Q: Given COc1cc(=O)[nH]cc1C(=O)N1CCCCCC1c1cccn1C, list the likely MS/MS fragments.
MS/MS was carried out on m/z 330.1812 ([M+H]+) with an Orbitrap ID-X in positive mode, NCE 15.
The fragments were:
• x=330.1812 y=17
• x=249.1234 y=53
• x=179.1543 y=2
• x=162.1276 y=100
• x=152.0342 y=34
• x=98.0963 y=66
